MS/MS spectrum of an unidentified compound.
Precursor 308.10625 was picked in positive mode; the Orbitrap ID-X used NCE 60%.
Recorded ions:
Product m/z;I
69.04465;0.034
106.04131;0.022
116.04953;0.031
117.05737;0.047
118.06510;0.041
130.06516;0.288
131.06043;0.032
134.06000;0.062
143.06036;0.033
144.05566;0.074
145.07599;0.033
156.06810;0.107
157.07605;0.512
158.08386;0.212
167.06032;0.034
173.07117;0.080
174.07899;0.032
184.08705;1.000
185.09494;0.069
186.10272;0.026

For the [M+H]+ case the neutral comes to 308.10625 - 1.0073 = 307.0990 Da.
Mass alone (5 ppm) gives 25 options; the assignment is C14H17N3O3S, error -0.3 ppm, RDBE 8.
With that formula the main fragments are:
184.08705 C11H10N3+, loss of C3H8O3S
173.07117 C10H9N2O+, loss of C4H9NO2S
158.08386 C10H10N2+, loss of C4H8NO3S
157.07605 C10H9N2+, loss of C4H9NO3S
134.06000 C8H8NO+, loss of C6H10N2O2S
118.06510 C8H8N+, loss of C6H10N2O3S
117.05737 C8H7N+, loss of C6H11N2O3S
Parts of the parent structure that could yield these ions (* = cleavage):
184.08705 *NCC(*)c1ccc(-n2cccn2)cc1
173.07117 *C(O)c1ccc(-n2cccn2)cc1
158.08386 *C(*)c1ccc(-n2cccn2)cc1
157.07605 *C(*)c1ccc(-n2cccn2)cc1
Assigned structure O=S(=O)(NCC(O)c1ccc(-n2cccn2)cc1)C1CC1; molecular formula C14H17N3O3S.
